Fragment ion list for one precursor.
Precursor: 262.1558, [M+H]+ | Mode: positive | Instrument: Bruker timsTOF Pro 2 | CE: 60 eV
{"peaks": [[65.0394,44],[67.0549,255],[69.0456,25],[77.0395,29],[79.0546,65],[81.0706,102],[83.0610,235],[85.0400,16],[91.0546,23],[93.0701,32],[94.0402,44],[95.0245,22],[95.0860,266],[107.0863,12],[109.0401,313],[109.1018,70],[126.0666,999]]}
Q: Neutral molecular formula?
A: C14H19N3O2
Q: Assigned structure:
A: O=C(CC1CC2CCC1C2)Nc1ccn(C)c(=O)n1
